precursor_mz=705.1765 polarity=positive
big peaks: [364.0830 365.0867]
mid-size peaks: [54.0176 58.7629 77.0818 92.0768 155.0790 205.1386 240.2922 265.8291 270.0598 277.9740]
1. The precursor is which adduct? [2M+Na]+
2. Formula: C18H16ClN3O2
3. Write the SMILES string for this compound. CCC(=O)Nc1ccc(Cl)c(NC(=O)c2cccc3cc[nH]c23)c1
4. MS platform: Bruker timsTOF Pro 2
5. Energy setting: 60 eV
6. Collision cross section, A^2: 229.7
